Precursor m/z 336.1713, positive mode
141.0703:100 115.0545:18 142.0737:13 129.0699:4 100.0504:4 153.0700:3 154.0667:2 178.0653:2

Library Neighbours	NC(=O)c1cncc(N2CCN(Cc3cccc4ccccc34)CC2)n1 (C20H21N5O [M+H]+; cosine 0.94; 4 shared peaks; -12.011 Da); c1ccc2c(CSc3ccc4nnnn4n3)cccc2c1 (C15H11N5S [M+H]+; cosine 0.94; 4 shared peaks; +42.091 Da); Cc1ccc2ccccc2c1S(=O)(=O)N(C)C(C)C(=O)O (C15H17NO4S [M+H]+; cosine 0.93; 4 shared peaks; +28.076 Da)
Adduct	[M+H]+
Neutral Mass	335.1634
Formula	C20H21N3O2
Fragments	141.0703 C11H9+; 129.0699 C10H9+; 100.0504 C3H6N3O+
Smiles	O=C(Cc1noc(Cc2cccc3ccccc23)n1)NC1CCCC1
Instrument	Bruker timsTOF Pro 2
Collision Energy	60 eV
Ccs	184.4
